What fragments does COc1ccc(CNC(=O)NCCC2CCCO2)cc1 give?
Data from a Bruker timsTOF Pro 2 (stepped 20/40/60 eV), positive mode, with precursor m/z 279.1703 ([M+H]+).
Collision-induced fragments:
{142.087 [2](C7H12NO2+) 121.065 [100](C8H9O+) 116.107 [26](C6H14NO+) 97.065 [2](C6H9O+) 91.054 [6](C7H7+) 81.070 [5](C6H9+) 78.047 [7](C6H6+) 77.039 [8](C6H5+)}
